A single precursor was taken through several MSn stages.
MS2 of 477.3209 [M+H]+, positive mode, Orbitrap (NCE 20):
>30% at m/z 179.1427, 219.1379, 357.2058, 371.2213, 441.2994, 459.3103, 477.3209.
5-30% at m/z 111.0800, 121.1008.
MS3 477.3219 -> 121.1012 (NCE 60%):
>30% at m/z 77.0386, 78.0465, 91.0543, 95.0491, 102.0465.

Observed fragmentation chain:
C28H45O6+ -(C19H32O6)-> C9H13+
{"formula": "C28H44O6", "class": "Bile acids, alcohols and derivatives", "smiles": "C=C(CC(O)C(C)(O)C1CCC2(O)C3=CC(=O)C4CC(O)C(O)CC4(C)C3CCC12C)C(C)C", "name": "Ergosta-7,24(28)-dien-6-one, 2,3,14,20,22-pentahydroxy-, (2beta,3beta,5beta,22R)-"}
